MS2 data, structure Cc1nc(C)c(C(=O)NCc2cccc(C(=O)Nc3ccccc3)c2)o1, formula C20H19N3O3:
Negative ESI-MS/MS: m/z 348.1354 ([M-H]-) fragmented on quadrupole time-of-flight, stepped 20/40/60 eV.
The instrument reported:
strong (>30%): 251.083 [C15H11N2O2-] 348.136 [C20H18N3O3-]
medium (5-30%): 96.046 [C5H6NO-] 196.076 [C13H10NO-] 223.088 [C14H11N2O-]
weak (<5%): 104.051 [C7H6N-] 132.046 [C8H6NO-]
